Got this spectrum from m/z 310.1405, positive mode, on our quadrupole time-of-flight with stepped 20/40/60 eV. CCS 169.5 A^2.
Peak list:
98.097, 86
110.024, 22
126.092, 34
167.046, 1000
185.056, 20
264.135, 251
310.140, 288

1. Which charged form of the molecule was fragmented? [M+H]+
2. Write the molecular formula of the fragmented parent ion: C14H20N3O5+
3. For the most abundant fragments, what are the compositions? 264.135 C13H18N3O3+; 167.046 C7H7N2O3+; 98.097 C6H12N+
4. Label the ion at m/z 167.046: C7H7N2O3+
5. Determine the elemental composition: C14H19N3O5
6. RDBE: 7
7. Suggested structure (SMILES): CCC1(C(=O)O)CCN(C(=O)c2cn(C)c(=O)n(C)c2=O)C1
